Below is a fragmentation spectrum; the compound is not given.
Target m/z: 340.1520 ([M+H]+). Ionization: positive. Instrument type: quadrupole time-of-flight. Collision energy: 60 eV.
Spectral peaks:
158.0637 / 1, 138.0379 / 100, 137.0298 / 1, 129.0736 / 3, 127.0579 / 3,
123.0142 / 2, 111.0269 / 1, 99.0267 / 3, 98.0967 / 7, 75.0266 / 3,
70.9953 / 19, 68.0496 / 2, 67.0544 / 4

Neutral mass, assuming [M+H]+: 340.1520 - 1.0073 = 339.1447 Da.
Accurate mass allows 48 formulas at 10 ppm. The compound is C16H25N3OS2 (+2.4 ppm, 6 rings plus double bonds).
Subformula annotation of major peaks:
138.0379 C7H8NS+, loss of C9H18N2OS
99.0267 C5H7S+, loss of C11H19N3OS
98.0967 C6H12N+, loss of C10H14N2OS2
70.9953 C3H3S+, loss of C13H23N3OS
67.0544 C5H7+, loss of C11H19N3OS2
Conclusion: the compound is CCSC1CCC(N(C)C(=O)NCc2csc(C3CC3)n2)C1, formula C16H25N3OS2.
